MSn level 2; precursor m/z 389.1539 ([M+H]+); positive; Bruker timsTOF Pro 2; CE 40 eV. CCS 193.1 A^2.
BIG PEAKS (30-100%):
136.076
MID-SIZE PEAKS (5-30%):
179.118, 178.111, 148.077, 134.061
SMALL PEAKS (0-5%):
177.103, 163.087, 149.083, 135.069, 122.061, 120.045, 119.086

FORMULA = C20H24N2O4S
SMILES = CC1(C)Cc2cccc(S(=O)(=O)N3CCN(c4ccccc4O)CC3)c2O1
